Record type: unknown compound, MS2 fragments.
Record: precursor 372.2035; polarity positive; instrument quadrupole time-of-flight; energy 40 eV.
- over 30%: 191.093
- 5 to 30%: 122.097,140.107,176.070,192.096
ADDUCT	[M+H]+
FORMULA	C19H25N5O3
SMILES	COc1ccccc1-c1nnc(NC(=O)CCC2CCN(C(C)=O)CC2)[nH]1
NAME	3-(1-acetylpiperidin-4-yl)-N-[5-(2-methoxyphenyl)-4H-1,2,4-triazol-3-yl]propanamide
